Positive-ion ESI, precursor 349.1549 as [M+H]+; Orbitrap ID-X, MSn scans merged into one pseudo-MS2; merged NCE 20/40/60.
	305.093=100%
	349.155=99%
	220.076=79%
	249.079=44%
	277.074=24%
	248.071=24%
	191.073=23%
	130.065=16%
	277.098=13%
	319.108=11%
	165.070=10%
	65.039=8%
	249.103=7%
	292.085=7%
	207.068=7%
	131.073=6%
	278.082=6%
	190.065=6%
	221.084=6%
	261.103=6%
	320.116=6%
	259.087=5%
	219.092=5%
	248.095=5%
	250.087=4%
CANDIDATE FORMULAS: C21H20N2O3 (+0.7 ppm), C13H24N4O5S (+2.5 ppm), C15H21N6O2P (+3.6 ppm), C11H26FN2O7P (+4.2 ppm); 33 CHNOPSFCl formulas within 5 ppm
FORMULA: C21H20N2O3
FRAGMENTS: 305.093 C18H13N2O3+, 249.079 C16H11NO2+, 220.076 C15H10NO+
SMILES: CCN(CC)c1cc2oc(=O)c(-c3nc4ccccc4o3)cc2cc1C
NAME: EMI56
